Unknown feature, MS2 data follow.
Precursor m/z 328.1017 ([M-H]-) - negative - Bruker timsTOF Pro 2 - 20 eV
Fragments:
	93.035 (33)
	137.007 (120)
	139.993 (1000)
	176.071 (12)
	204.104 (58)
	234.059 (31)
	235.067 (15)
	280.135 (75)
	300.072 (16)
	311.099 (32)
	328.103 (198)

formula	C18H19NO3S
smiles	O=C(CS(=O)c1ccc(O)cc1)NC1(c2ccccc2)CCC1
